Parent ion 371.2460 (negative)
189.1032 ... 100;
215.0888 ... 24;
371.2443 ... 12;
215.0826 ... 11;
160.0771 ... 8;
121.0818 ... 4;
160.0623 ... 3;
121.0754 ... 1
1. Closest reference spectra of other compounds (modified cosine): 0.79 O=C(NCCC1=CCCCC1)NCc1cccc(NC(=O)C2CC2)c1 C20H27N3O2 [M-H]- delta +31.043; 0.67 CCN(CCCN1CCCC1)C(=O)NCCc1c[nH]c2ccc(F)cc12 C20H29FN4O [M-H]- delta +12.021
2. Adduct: [M-H]-
3. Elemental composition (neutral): C21H32N4O2
4. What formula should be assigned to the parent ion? C21H31N4O2-
5. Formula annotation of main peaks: 215.0826 C12H11N2O2-; 189.1032 C11H13N2O-; 160.0771 C10H10NO-
6. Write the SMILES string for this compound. CC1(C)CC(NC(=O)NCc2cccc(NC(=O)C3CC3)c2)CC(C)(C)N1
7. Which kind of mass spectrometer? Bruker timsTOF Pro 2
8. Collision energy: 40 eV
9. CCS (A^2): 191.5
